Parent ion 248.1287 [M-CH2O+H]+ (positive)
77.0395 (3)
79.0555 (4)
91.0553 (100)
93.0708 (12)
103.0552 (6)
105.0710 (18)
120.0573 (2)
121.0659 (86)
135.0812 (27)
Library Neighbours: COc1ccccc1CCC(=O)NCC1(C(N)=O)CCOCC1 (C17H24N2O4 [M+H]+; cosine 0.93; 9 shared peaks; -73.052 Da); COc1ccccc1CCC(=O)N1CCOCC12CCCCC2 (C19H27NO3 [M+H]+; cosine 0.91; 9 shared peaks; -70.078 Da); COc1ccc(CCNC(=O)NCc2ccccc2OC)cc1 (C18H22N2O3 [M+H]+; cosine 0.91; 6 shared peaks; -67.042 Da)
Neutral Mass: 277.1314
Formula: C15H19NO4
Fragments: 135.0812 C9H11O+; 121.0659 C8H9O+; 91.0553 C7H7+
Rdbe: 7
Smiles: Cc1ccc(C2OCCCC2C(=O)NCC(=O)O)cc1
Name: 2-{[2-(4-methylphenyl)oxan-3-yl]formamido}acetic acid
Instrument: Bruker timsTOF Pro 2
Collision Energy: 40 eV
Ccs: 150.2
